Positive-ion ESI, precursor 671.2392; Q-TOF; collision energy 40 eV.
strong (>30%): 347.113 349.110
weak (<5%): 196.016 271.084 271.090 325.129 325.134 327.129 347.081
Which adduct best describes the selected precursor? [2M+Na]+
Exact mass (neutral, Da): 324.1241
Formula: C16H21ClN2O3
Molecular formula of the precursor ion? C32H42Cl2N4NaO6+
Top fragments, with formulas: 347.113 C16H21ClN2NaO3+
Assigned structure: COCCN(CC1CC1)C(=O)c1cc(NC(C)=O)ccc1Cl
